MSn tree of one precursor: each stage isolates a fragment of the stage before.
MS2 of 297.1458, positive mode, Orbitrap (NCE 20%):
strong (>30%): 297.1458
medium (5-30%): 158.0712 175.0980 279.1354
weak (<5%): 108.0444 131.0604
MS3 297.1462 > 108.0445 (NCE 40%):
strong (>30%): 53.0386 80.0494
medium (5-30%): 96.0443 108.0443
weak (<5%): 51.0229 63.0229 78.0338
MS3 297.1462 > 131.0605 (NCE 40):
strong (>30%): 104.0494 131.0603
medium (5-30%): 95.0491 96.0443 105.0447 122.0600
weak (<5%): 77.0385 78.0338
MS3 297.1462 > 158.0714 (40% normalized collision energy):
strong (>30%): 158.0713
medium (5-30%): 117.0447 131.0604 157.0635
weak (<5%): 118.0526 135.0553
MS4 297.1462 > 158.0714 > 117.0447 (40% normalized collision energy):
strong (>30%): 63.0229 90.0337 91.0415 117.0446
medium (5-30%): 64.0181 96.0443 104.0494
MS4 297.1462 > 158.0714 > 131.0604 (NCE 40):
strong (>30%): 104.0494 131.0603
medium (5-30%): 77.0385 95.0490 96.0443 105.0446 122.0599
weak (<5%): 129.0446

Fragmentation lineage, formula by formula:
C15H17N6O+ -(C9H11N5)-> C6H6NO+
C15H17N6O+ -(C6H9N3O)-> C9H8N3+ -(C2H3N)-> C7H5N2+
C15H17N6O+ -(C6H9N3O)-> C9H8N3+ -(CHN)-> C8H7N2+
Adduct: [M+H]+
Formula: C15H16N6O
Smiles: CCc1cc(C(=O)NCc2cccnc2-n2ccnc2)n[nH]1
